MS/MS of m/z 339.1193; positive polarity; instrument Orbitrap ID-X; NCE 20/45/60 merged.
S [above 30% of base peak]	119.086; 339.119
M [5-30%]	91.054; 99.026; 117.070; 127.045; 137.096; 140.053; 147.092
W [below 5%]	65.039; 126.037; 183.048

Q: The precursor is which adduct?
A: [M+H]+
Q: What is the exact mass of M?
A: 338.1123
Q: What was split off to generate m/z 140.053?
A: C9H13NO2S
Q: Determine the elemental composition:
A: C16H22N2O2S2
Q: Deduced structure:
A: Cc1nc(C)c(CCNS(=O)(=O)c2cc(C)c(C)cc2C)s1
